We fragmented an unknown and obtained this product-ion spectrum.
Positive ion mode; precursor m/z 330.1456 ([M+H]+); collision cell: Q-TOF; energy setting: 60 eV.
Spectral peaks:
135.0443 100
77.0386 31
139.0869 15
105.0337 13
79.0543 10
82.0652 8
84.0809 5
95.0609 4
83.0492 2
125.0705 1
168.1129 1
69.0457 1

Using [M+H]+, the arithmetic 330.1456 - 1.0073 gives 329.1383 Da for M.
Accurate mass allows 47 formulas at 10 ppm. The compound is C17H19N3O4 (+2.3 ppm, 10 rings plus double bonds).
Peak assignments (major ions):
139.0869 C7H11N2O+, loss of C10H9NO3
135.0443 C8H7O2+, loss of C9H13N3O2; methylenedioxybenzyl or methoxybenzoyl
105.0337 C7H5O+, loss of C10H15N3O3
79.0543 C6H7+, loss of C11H13N3O4
77.0386 C6H5+, loss of C11H15N3O4; phenyl
Fragments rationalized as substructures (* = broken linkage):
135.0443 *Cc1ccc2c(c1)OCO2
Structure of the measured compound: 2-(1,3-dioxaindan-5-yl)-1-[3-(3-methyl-1,2,4-oxadiazol-5-yl)piperidin-1-yl]ethan-1-one, C17H19N3O4, Cc1noc(C2CCCN(C(=O)Cc3ccc4c(c3)OCO4)C2)n1.
